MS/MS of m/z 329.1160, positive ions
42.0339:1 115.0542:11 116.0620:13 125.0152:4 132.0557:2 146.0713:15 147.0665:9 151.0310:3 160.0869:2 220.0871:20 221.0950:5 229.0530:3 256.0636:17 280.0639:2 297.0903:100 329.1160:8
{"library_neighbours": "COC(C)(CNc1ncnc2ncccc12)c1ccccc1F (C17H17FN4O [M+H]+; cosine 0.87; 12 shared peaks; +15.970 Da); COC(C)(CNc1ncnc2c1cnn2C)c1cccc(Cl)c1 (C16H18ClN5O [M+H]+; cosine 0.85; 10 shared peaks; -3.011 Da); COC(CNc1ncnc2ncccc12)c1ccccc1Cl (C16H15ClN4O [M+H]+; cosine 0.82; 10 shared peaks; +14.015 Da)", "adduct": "[M+H]+", "candidate_formulas": "C17H17ClN4O (-1.1 ppm), C10H16F4N6S (-1.8 ppm), C14H17F5O3 (-3.2 ppm), C14H23ClF2O2S (+3.6 ppm); 33 CHNOPSFCl formulas within 5 ppm", "formula": "C17H17ClN4O", "precursor_ion": "C17H18ClN4O+", "fragments": "297.0903 C16H14ClN4+; 147.0665 C7H7N4+; 125.0152 C7H6Cl+; 116.0620 C9H8+; 115.0542 C9H7+", "diagnostic_ions": "125.0152 = chlorobenzyl", "smiles": "COC(C)(CNc1ncnc2cnccc12)c1cccc(Cl)c1", "instrument": "Orbitrap ID-X", "collision_energy": "NCE 20/30/60 merged"}
